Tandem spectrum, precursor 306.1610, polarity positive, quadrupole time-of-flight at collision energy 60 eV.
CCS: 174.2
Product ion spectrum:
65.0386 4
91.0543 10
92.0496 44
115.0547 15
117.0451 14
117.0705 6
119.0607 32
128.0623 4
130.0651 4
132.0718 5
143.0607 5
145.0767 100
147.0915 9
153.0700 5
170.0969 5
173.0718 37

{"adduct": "[M+H]+", "formula": "C19H19N3O", "smiles": "C1c2ccccc2CCN1Cc1cc(=O)n2c(C)cccc2n1"}
